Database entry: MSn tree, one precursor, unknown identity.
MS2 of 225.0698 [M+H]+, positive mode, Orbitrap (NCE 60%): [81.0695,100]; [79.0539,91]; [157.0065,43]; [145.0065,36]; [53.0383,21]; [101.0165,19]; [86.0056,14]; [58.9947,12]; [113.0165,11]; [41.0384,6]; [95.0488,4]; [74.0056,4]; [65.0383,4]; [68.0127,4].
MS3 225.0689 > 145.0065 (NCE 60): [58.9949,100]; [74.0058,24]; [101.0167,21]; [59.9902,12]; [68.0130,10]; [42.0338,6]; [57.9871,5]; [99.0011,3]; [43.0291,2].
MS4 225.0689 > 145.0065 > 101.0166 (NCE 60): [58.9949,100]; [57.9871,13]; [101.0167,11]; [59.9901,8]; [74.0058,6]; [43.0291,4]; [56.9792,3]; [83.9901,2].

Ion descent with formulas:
C10H13N2O2S+ -(C6H8)-> C4H5N2O2S+ -(CO2)-> C3H5N2S+
{"formula": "C10H12N2O2S", "smiles": "O=C(O)c1cnc(N2CC3CCC2C3)s1"}
